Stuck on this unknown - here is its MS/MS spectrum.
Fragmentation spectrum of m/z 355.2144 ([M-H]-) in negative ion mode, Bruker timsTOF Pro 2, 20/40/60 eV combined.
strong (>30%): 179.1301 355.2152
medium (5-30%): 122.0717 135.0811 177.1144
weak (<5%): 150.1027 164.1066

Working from [M-H]-: M = 355.2144 + 1.0073 = 356.2217 Da.
Of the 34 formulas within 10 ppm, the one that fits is C20H28N4O2 (+1.3 ppm, RDBE 9).
My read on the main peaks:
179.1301 C9H15N4-, loss of C11H12O2
177.1144 C9H13N4-, loss of C11H14O2
164.1066 C10H14NO-, loss of C10H13N3O
135.0811 C9H11O-, loss of C11H16N4O
122.0717 C6H8N3-, loss of C14H19NO2
Structural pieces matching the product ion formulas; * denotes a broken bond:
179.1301 *N1CCC(c2n[nH]c(CC)n2)CC1
177.1144 *N1CCC(c2n[nH]c(CC)n2)CC1
135.0811 *Oc1ccc(C(C)C)cc1
Output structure CCc1nc(C2CCN(C(=O)COc3ccc(C(C)C)cc3)CC2)n[nH]1, formula C20H28N4O2.
